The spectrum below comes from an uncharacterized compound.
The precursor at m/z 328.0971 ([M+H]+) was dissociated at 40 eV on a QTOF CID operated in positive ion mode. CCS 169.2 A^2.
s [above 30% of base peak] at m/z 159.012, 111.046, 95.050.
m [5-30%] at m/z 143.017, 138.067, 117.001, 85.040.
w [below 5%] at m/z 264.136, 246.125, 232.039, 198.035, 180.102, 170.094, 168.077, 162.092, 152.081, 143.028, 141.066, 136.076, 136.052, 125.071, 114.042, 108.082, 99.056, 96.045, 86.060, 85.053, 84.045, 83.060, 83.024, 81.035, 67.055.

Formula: C13H17N3O5S
Smiles: c1(C)cc(S(=O)(=O)N2CCOC(c3nnc(C)o3)C2)c(C)o1
